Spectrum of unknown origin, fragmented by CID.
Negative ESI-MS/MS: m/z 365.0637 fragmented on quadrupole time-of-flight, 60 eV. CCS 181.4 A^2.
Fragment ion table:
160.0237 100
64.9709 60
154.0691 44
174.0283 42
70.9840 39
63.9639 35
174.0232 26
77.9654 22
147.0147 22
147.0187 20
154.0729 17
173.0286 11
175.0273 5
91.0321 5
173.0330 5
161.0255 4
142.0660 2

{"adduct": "[M-H]-", "neutral_mass": "366.0708", "precursor_ion": "C16H17N2O4S2-", "fragments": "160.0237 C9H6NS-; 70.9840 C2HNS-; 64.9709 HO2S-", "formula": "C16H18N2O4S2", "rdbe": "9", "groups": "carboxylic acid, sulfonamide, benzene ring, piperidine, thiazole", "smiles": "O=C(O)CC1CCCN(S(=O)(=O)c2csc(-c3ccccc3)n2)C1"}
